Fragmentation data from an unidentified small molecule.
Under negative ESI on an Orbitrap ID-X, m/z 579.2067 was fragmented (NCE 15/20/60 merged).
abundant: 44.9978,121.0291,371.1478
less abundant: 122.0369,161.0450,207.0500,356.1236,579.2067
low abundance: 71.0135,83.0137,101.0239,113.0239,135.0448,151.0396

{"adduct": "[M+HCOO]-", "formula": "C27H34O11", "smiles": "COc1ccc(C2OCC3C(c4ccc(OC5OC(CO)C(O)C(O)C5O)c(OC)c4)OCC23)cc1OC", "name": "Phillyrin", "reported_from": "Forsythia suspensa, Phillyrea latifolia and others"}
